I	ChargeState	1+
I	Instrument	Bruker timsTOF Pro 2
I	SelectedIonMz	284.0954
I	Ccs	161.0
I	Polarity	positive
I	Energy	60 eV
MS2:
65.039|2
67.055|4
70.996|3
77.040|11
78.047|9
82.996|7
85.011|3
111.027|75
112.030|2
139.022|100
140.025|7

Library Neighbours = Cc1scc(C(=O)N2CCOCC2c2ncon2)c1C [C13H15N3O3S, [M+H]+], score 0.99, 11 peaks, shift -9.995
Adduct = [M+H]+
Formula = C13H17NO4S
Fragments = 139.022 C7H7OS+; 111.027 C6H7S+; 67.055 C5H7+
Smiles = Cc1scc(C(=O)N2CCOCC2CC(=O)O)c1C
Name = 2-[4-(4,5-dimethylthiophene-3-carbonyl)morpholin-3-yl]acetic acid
